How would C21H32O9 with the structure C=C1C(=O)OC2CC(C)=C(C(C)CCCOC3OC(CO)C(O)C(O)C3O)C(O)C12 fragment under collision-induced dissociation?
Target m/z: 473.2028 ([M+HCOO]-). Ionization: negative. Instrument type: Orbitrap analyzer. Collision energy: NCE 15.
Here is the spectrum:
s (over 30%) | 427.195,409.185
m (5 to 30%) | 473.201,44.998
